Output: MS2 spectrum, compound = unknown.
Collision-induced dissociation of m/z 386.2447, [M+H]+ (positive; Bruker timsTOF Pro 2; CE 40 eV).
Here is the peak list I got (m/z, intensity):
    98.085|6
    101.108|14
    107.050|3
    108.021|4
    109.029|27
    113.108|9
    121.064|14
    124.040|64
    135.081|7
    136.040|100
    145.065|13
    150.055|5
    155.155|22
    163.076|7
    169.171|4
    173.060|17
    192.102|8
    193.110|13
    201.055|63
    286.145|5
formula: C22H31N3O3
smiles: CC(C)C(CNC(=O)c1occc1COc1ccccc1)N1CCN(C)CC1
